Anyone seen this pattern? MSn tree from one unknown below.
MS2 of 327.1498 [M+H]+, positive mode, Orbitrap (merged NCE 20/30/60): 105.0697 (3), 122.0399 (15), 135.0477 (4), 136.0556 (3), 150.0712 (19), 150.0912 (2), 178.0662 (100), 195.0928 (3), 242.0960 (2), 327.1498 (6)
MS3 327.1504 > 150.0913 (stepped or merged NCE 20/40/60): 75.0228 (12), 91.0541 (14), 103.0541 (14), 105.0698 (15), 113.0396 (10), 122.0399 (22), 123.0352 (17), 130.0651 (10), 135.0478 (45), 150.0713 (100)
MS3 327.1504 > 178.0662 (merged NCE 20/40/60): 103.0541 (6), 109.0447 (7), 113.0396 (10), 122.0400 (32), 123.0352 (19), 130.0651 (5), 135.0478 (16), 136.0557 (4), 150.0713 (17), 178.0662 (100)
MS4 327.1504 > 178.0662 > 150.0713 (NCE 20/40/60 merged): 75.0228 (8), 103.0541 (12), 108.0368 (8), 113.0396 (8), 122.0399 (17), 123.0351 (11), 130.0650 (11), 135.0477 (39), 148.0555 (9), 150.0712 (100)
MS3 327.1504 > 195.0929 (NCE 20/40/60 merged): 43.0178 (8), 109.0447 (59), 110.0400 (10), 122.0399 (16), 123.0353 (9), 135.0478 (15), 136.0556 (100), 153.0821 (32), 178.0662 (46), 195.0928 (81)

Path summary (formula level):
C19H20FN2O2+ -(C10H8FNO)-> C9H12NO+
C19H20FN2O2+ -(C9H11NO)-> C10H9FNO+ -(CO)-> C9H9FN+
C19H20FN2O2+ -(C9H8O)-> C10H12FN2O+
{"formula": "C19H19FN2O2", "name": "N-[1-(4-fluorophenyl)-5-oxopyrrolidin-3-yl]-3-phenylpropanamide", "smiles": "O=C(CCc1ccccc1)NC1CC(=O)N(c2ccc(F)cc2)C1"}
